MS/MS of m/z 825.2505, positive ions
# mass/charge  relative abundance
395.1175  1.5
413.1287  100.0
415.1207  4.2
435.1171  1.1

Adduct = [2M+H]+
Formula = C20H20N4O4S
Smiles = Cc1cc(C(=O)O)cc(S(=O)(=O)Nc2cccc(-c3nnc4n3CCC4)c2)c1C
Instrument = Bruker timsTOF Pro 2
Collision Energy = 40 eV
Ccs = 272.6
